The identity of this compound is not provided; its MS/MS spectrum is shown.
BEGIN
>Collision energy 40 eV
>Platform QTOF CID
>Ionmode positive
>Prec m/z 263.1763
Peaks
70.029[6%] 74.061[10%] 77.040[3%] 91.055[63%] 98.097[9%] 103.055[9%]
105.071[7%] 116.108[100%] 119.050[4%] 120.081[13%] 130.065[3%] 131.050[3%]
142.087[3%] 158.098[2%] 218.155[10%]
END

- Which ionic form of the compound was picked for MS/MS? [M+H]+
- MolecularFormula: C15H22N2O2
- Structure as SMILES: CCC1CN(C(=O)C(CN)c2ccccc2)CCO1
